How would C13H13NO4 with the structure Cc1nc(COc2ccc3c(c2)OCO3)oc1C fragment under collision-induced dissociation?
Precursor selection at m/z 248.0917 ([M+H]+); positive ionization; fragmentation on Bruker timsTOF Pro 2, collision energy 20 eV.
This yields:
#1 109.029 [3] = C6H5O2+
#2 110.060 [100] = C6H8NO+
#3 111.068 [28] = C6H9NO+
#4 139.040 [8] = C7H7O3+
#5 248.092 [8] = C13H14NO4+
